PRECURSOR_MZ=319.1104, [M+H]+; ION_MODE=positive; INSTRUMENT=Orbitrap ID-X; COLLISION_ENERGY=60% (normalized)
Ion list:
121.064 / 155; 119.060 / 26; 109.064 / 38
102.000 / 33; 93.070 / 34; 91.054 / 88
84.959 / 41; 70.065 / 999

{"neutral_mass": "318.1038", "precursor_ion": "C16H19N2O3S+", "formula": "C16H18N2O3S", "rdbe": "9", "smiles": "COc1ccccc1CC(=O)N1CCC(Oc2nccs2)C1"}
